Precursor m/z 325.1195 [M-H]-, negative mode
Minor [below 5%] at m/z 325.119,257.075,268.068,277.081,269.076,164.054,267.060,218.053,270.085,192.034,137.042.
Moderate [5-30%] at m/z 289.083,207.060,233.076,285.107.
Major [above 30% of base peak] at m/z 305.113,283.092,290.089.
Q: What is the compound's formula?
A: C16H20F2N2OS
Q: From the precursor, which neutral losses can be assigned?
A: FH (hydrogen fluoride) to 305.113
Q: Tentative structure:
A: CC(C)(C)c1cc2c(=O)[nH]c(C3CCCC(F)(F)C3)nc2s1
Q: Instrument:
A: Bruker timsTOF Pro 2
Q: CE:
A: 40 eV
Q: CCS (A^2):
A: 182.4
